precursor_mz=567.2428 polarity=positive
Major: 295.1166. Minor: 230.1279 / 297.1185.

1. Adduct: [2M+Na]+
2. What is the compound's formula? C14H16N4O2
3. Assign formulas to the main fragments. 295.1166 C14H16N4NaO2+
4. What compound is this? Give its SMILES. CN1CCC(N(C)c2nc(-c3ccccc3)no2)C1=O
5. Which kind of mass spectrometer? Bruker timsTOF Pro 2
6. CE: 20 eV
7. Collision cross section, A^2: 219.0
